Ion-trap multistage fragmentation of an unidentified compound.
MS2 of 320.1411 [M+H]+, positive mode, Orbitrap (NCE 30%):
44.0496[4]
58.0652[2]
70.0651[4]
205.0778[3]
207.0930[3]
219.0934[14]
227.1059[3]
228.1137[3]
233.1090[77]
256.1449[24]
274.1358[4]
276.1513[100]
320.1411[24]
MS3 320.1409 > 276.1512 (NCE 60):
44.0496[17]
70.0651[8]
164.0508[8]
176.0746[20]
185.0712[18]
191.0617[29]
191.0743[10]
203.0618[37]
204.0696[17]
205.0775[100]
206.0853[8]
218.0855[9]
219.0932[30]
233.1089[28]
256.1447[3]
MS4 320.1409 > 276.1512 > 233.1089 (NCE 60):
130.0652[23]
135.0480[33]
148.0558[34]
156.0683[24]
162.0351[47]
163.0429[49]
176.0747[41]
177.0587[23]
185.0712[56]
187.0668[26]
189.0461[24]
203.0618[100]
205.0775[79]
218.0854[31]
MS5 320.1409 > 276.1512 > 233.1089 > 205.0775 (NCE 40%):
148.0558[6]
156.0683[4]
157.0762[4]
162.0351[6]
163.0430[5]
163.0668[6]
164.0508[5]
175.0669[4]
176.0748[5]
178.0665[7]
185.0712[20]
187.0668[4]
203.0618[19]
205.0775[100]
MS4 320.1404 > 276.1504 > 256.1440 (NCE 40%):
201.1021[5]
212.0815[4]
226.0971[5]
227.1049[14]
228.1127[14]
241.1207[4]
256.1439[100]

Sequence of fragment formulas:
C16H19FN3O3+ -(CO2)-> C15H19FN3O+ -(C2H5N)-> C13H14FN2O+ -(C2H4)-> C11H10FN2O+
C16H19FN3O3+ -(CO2)-> C15H19FN3O+ -(FH)-> C15H18N3O+
Deduce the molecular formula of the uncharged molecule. C16H18FN3O3
Annotation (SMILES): CCn1cc(C(=O)O)c(=O)c2cc(F)c(N3CCNCC3)cc21
Exam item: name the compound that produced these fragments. norfloxacin
